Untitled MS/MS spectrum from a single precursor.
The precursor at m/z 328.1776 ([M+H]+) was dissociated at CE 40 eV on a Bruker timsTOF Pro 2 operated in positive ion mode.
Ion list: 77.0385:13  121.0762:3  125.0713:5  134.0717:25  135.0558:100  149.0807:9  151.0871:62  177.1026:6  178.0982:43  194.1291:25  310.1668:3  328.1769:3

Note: [M+H]+ assumed; M = 328.1776 - 1.0073 = 327.1703 Da.
Mass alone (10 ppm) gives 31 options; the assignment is C17H21N5O2, error +2.4 ppm, RDBE 10.
Fragment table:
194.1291 C10H16N3O+, loss of C7H6N2O
178.0982 C9H12N3O+, loss of C8H10N2O
151.0871 C8H11N2O+, loss of C9H11N3O
135.0558 C7H7N2O+, loss of C10H15N3O
134.0717 C7H8N3+, loss of C10H14N2O2
Name: 1-(5-cyclopropyl-1H-pyrazole-3-carbonyl)-4-(4-methoxypyridin-2-yl)piperazine; Formula: C17H21N5O2; SMILES: COc1ccnc(N2CCN(C(=O)c3cc(C4CC4)[nH]n3)CC2)c1
